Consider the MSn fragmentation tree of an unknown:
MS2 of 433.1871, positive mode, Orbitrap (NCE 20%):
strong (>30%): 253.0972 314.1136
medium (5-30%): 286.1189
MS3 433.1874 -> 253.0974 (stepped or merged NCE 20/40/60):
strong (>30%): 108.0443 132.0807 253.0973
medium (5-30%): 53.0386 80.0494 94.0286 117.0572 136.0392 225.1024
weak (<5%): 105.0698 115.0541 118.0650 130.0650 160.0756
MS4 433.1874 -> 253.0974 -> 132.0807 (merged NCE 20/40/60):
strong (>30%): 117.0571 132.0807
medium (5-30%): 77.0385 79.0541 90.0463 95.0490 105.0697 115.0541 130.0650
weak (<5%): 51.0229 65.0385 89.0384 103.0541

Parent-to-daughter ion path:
C24H25N4O4+ -(C9H12N2O2)-> C15H13N2O2+ -(C6H3NO2)-> C9H10N+
Q: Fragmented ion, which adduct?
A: [M+H]+
Q: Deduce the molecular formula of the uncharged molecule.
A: C24H24N4O4
Q: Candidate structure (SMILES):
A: c1ccc2c(c1)N(C(=O)Cn1cccc1C(=O)N1CCN(C(=O)c3ccco3)CC1)CC2
